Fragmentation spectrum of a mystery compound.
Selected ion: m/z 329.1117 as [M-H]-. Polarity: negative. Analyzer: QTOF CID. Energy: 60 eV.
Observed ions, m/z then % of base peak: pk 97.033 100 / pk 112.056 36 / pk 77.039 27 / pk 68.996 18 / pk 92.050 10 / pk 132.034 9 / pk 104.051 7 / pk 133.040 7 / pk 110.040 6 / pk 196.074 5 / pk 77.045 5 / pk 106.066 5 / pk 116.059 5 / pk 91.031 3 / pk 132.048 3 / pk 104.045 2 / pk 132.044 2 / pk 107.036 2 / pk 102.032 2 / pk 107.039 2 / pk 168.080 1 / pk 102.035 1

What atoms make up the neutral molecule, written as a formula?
C15H17F3N2O3
Any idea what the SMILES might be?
CC1(C(F)(F)F)CCN(C(=O)NCc2cccc(C(=O)O)c2)C1
